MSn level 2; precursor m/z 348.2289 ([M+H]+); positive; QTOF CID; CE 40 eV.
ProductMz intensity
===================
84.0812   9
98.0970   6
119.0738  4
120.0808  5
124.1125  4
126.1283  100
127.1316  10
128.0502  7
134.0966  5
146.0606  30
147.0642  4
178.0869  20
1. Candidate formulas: C19H29N3O3 (+2.1 ppm), C9H27F2N9O3 (+3.3 ppm), C13H30N7O2P (+5.1 ppm), C19H32ClF2N (+7.2 ppm); 20 CHNOPSFCl formulas within 10 ppm
2. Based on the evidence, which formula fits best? C19H29N3O3
3. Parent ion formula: C19H30N3O3+
4. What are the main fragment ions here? 178.0869 C10H12NO2+, 146.0606 C9H8NO+, 134.0966 C9H12N+, 128.0502 C9H6N+, 126.1283 C8H16N+, 120.0808 C8H10N+, 98.0970 C6H12N+, 84.0812 C5H10N+
5. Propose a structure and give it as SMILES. C1(NC(=O)C(Cc2ccccc2)NC(=O)OC)CCN(CCC)CC1
